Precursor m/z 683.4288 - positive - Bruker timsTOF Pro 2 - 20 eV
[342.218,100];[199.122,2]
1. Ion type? [2M+H]+
2. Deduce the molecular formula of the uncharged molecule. C20H27N3O2
3. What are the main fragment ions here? 342.218 C20H28N3O2+
4. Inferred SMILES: Cc1cc(C)n(-c2ccc(C(C)NC(=O)CCC3CCCO3)cc2)n1
